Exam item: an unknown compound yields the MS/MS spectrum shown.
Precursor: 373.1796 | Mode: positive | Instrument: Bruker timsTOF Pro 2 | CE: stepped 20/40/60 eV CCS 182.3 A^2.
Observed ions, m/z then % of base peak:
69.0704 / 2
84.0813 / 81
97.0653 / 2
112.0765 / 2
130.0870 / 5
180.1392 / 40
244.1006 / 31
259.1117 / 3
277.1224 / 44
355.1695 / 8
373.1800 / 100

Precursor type [M+H]+; M(neutral) = 373.1796 - 1.0073 = 372.1723 Da.
80 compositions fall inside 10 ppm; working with C17H28N2O5S (+1.2 ppm; RDBE 5).
Product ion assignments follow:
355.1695 C17H27N2O4S+, loss of water (H2O)
277.1224 C11H21N2O4S+, loss of C6H8O
244.1006 C11H18NO3S+, loss of C6H11NO2
180.1392 C11H18NO+, loss of C6H11NO4S
84.0813 C5H10N+, loss of C12H19NO5S; tetrahydropyridinium (piperidine type)
It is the C17H28N2O5S compound drawn as C1CC(S(=O)(=O)N2CCCC(C(=O)O)C2)CN(C(=O)C2CCCC2)C1.
